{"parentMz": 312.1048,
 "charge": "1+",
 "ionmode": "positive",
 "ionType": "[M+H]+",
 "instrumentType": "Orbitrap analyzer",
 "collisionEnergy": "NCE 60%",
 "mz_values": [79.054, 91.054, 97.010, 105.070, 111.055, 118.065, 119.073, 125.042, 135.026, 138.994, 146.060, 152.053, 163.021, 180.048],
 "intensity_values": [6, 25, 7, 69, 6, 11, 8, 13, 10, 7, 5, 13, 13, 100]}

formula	C18H17NO2S
smiles	O=c1oc(CCc2ccccc2)nc2sc3c(c12)CCCC3
